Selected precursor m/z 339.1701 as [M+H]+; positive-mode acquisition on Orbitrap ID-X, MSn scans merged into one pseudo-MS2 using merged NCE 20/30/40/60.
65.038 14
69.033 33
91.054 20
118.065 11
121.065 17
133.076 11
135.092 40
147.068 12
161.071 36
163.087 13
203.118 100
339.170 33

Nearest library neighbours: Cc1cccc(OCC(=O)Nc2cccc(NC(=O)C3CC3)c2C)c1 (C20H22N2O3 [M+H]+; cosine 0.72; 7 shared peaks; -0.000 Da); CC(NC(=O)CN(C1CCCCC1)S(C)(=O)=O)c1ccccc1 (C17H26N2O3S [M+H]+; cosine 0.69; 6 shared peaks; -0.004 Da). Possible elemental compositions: C20H22N2O3 (-0.6 ppm), C12H26N4O5S (+1.3 ppm), C13H19FN8O2 (+3.9 ppm); 21 CHNOPSFCl formulas within 5 ppm. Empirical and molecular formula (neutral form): C20H22N2O3. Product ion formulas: 203.118 C12H15N2O+, 161.071 C9H9N2O+, 135.092 C8H11N2+, 91.054 C7H7+, 69.033 C4H5O+. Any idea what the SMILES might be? Cc1ccc(NC(=O)COc2ccccc2C)cc1NC(=O)C1CC1.
